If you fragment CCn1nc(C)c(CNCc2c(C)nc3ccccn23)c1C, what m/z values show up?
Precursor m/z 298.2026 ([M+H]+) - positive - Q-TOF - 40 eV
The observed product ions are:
> 30 %: 133.0765, 145.0766 | 5–30 %: 109.0765, 137.1078 | ≤ 5 %: 78.0340, 118.0530, 147.0920
